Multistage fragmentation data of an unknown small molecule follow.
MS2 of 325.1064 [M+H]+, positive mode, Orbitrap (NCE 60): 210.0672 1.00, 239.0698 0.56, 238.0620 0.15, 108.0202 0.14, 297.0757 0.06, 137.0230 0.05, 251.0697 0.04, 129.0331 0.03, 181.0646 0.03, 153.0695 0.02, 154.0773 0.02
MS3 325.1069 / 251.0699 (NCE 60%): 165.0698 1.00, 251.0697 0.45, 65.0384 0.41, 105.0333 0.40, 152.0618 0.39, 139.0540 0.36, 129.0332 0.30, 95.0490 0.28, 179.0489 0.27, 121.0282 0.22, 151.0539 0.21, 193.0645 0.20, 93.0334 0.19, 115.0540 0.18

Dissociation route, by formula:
C19H17O5+, minus C3H6O2 gives C16H11O3+
formula	C19H16O5
name	Efloxate
smiles	CCOC(=O)COc1ccc2c(=O)cc(-c3ccccc3)oc2c1
